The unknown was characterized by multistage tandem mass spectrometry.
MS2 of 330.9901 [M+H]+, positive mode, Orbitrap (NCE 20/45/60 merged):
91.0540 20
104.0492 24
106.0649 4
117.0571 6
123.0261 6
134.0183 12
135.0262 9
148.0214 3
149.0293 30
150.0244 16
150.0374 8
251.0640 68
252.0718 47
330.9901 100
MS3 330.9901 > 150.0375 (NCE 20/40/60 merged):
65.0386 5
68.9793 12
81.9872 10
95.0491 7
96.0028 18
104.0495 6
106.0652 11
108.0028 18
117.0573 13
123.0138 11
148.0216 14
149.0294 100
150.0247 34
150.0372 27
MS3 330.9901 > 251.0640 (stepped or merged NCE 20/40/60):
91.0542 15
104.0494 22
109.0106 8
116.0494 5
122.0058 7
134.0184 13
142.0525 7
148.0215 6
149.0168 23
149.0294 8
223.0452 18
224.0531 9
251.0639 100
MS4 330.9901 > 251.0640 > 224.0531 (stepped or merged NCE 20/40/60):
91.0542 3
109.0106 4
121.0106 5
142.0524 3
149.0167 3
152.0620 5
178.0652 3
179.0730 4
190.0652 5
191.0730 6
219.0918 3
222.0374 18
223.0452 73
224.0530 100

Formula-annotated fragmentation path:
C15H12BrN2S+ -(BrH)-> C15H11N2S+ -(CHN)-> C14H10NS+
1. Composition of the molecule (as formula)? C15H11BrN2S
2. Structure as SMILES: c1cccc(-c2csc(Nc3ccc(Br)cc3)n2)c1
